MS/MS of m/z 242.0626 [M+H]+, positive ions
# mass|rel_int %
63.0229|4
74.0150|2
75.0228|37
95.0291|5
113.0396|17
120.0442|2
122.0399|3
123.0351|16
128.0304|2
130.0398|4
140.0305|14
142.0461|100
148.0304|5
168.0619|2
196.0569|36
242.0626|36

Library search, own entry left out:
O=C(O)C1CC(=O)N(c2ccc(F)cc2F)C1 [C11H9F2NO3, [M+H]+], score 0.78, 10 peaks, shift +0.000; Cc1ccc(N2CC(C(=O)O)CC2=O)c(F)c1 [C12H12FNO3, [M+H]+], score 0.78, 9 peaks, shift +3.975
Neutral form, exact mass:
241.0550
Give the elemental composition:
C11H9F2NO3
Which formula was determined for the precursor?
C11H10F2NO3+
Fragmentation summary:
196.0569 C10H8F2NO+, 142.0461 C7H6F2N+, 75.0228 C6H3+
Which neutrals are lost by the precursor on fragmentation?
CH2O2 (formic acid (or H2O + CO)) to 196.0569
Annotation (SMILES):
O=C(O)C1CC(=O)N(c2c(F)cccc2F)C1
Which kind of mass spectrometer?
Orbitrap ID-X, MSn scans merged into one pseudo-MS2
Collision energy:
merged NCE 20/30/40/60
